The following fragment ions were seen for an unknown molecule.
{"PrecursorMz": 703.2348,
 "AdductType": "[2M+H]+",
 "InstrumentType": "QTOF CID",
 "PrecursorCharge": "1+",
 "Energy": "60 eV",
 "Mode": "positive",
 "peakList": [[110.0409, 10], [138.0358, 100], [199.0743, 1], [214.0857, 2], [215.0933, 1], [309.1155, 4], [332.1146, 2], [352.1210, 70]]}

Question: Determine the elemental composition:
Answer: C18H14FN5O2
Question: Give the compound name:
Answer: 1-{3-[5-(2-fluoro-5-methylpyridin-4-yl)-1,2,4-oxadiazol-3-yl]phenyl}-5-methyl-2,3-dihydro-1H-imidazol-2-one
Question: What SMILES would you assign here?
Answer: Cc1cnc(F)cc1-c1nc(-c2cccc(-n3c(C)c[nH]c3=O)c2)no1
